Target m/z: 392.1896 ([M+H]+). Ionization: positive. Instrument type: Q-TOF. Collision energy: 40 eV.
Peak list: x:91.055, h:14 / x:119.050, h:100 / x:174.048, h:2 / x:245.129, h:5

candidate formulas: C19H23F2N5O2 (+0.9 ppm), C14H23F6N5O (+4.2 ppm), C14H29F3N3O4P (-6.3 ppm), C18H25N5O5 (-8.3 ppm), C16H27ClFN5O3 (+9.4 ppm); 78 CHNOPSFCl formulas within 10 ppm
formula: C19H23F2N5O2
precursor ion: C19H24F2N5O2+
rdbe: 10
name: N-[1-(2,2-difluoroethyl)-1H-pyrazol-4-yl]-4-(4-methylbenzamido)piperidine-1-carboxamide
smiles: Cc1ccc(C(=O)NC2CCN(C(=O)Nc3cnn(CC(F)F)c3)CC2)cc1
